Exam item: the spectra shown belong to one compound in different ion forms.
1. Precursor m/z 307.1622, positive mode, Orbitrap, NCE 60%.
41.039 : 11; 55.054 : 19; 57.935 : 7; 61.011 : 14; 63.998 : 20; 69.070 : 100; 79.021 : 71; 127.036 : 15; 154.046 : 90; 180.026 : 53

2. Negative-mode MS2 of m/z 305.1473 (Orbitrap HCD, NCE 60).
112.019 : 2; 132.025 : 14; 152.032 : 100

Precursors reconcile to 306.1549 from 307.1622 as [M+H]+; 306.1546 from 305.1473 as [M-H]-.
Which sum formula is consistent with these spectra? C17H20F2N2O
Which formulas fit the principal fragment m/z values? from the [M-H]- precursor, 152.032 C8H4F2N-; 132.025 C8H3FN-
Molecular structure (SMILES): CC1(C)CCC(NC(=O)c2cc3c(F)cc(F)cc3[nH]2)CC1
